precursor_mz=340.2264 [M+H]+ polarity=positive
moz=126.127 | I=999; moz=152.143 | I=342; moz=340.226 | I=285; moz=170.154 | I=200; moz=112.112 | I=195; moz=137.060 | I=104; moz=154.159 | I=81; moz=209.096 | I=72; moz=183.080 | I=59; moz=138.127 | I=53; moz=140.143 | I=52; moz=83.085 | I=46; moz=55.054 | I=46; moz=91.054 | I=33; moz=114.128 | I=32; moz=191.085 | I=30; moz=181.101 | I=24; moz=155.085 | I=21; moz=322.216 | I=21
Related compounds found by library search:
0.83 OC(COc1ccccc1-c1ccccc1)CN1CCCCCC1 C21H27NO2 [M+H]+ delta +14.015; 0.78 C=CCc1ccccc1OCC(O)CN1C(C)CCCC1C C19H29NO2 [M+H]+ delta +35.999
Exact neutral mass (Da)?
339.2198
Which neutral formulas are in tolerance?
C22H29NO2 (-2.1 ppm), C15H34FN3S2 (+3.8 ppm), C17H32F3NS (-4.8 ppm), C16H35Cl2N3 (-5.0 ppm); 14 CHNOPSFCl formulas within 5 ppm
State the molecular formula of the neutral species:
C22H29NO2
Rings/DBs:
9
SMILES:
CC1CC(C)CN(CC(O)COc2ccc(-c3ccccc3)cc2)C1
Instrument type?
Orbitrap ID-X
Energy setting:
NCE 45
